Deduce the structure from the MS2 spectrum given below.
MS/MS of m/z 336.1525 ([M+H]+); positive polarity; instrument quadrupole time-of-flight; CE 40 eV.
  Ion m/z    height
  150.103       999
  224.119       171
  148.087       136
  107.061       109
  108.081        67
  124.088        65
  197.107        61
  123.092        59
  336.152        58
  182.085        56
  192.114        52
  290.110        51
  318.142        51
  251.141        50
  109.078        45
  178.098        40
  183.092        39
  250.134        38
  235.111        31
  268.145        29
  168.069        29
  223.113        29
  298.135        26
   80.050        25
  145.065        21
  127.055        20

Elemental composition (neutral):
C17H19F2N3O2
Write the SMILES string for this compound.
c1nc(N2CCOC(c3cccc(OC(F)F)c3)C2)nc(C)c1C
Substance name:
2-[3-(difluoromethoxy)phenyl]-4-(4,5-dimethylpyrimidin-2-yl)morpholine
